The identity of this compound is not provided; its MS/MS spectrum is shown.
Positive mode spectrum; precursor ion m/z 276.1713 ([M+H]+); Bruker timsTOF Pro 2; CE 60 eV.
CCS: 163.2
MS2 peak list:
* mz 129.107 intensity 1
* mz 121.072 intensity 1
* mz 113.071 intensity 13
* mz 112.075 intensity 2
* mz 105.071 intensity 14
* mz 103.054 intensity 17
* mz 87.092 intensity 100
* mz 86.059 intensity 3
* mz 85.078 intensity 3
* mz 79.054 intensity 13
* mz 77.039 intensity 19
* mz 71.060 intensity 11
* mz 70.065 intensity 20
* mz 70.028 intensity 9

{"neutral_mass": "275.1634", "precursor_ion": "C15H22N3O2+", "fragments": "113.071 C5H9N2O+; 105.071 C8H9+; 103.054 C8H7+; 87.092 C4H11N2+; 79.054 C6H7+; 77.039 C6H5+; 71.060 C3H7N2+; 70.065 C4H8N+", "diagnostic_ions": "77.039 = phenyl", "formula": "C15H21N3O2", "rdbe": "7", "groups": "amide, urea, benzene ring, piperazine", "smiles": "CC(=O)N1CCN(C(=O)NCCc2ccccc2)CC1"}
